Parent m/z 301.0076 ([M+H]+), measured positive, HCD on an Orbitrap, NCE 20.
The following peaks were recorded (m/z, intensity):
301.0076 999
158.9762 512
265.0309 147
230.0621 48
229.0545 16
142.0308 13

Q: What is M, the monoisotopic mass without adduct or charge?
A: 300.0003
Q: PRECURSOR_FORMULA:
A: C11H11Cl2N4S+
Q: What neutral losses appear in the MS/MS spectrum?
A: ClH (hydrogen chloride) to 265.0309
Q: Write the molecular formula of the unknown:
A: C11H10Cl2N4S
Q: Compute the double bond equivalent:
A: 8
Q: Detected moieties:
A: thioether; benzene ring; pyrimidine; aryl chloride
Q: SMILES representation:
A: Nc1cc(N)nc(SCc2ccc(Cl)c(Cl)c2)n1
